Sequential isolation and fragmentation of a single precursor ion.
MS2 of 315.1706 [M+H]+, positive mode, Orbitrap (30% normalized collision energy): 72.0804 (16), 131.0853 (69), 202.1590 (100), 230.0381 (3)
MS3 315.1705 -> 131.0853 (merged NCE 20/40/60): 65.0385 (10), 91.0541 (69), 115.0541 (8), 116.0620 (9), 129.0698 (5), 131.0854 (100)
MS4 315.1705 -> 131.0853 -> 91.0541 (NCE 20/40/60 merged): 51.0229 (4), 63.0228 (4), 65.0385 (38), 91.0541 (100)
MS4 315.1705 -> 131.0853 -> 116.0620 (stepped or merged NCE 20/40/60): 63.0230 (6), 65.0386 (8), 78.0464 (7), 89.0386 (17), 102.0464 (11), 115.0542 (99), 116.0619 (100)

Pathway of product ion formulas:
C18H23N2O3+ -(C8H12N2O3)-> C10H11+ -(C3H4)-> C7H7+
C18H23N2O3+ -(C8H12N2O3)-> C10H11+ -(CH3)-> C9H8+
FORMULA	C18H22N2O3
NAME	2-{[propyl(1,2,3,4-tetrahydronaphthalen-2-yl)amino]methyl}-1,3-oxazole-4-carboxylic acid
SMILES	CCCN(Cc1nc(C(=O)O)co1)C1CCc2ccccc2C1
